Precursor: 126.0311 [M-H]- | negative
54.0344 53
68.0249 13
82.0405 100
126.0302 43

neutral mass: 127.0382
formula: C4H5N3O2
fragments: 82.0405 C3H4N3-, 68.0249 C2H2N3-
neutral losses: CO2 (carbon dioxide) to 82.0405
groups: carboxylic acid
smiles: O=C(O)Cn1ccnn1
instrument: Orbitrap ID-X
collision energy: NCE 15/20/60 merged
